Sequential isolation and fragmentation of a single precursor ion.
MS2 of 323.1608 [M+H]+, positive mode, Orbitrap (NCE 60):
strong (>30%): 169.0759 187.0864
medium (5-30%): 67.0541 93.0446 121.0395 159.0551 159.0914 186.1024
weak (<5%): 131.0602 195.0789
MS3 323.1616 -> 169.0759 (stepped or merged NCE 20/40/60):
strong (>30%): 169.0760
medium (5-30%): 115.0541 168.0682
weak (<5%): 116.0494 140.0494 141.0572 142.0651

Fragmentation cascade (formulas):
C17H19N6O+ -(C6H10N4O)-> C11H9N2+
- What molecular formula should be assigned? C17H18N6O
- Please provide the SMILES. NC(=O)c1cnccc1N1CCC(c2nnc3ccccn23)CC1
